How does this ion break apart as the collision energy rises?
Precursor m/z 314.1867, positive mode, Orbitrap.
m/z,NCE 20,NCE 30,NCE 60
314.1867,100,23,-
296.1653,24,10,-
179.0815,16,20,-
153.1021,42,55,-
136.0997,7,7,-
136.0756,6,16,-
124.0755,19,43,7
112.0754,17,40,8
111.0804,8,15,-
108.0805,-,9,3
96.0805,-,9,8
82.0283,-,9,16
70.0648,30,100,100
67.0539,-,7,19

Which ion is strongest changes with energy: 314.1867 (C18H24N3O2+) at the low end, 70.0648 (C4H8N+) at the high end.
adduct	[M+H]+
formula	C18H23N3O2
smiles	Cc1cc(C)c(NC(=O)N2CCCC2c2cc(C)no2)c(C)c1
